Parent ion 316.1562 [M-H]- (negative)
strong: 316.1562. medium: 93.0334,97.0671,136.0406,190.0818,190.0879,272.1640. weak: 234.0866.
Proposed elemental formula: C18H23NO4
Composition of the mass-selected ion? C18H22NO4-
Peak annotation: 272.1640 C17H22NO2-, 190.0879 C11H12NO2-, 136.0406 C7H6NO2-, 97.0671 C6H9O-, 93.0334 C6H5O-
Translate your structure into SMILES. O=C(O)C1CCN(C(=O)c2ccccc2OC2CCCCC2)C1
MS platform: Bruker timsTOF Pro 2
Energy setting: stepped 20/40/60 eV
Collision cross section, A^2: 188.0
